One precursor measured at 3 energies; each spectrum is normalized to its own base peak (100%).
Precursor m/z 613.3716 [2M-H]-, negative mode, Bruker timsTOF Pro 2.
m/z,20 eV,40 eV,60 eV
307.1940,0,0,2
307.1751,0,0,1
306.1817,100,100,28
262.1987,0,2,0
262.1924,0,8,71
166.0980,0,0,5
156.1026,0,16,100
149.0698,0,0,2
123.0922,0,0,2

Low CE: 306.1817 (C16H24N3O3-) most intense. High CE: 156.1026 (C8H14NO2-) most intense.
Formula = C16H25N3O3
Smiles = Cc1nn(C)cc1CCC(=O)NC1(C(=O)O)CCC(C)CC1
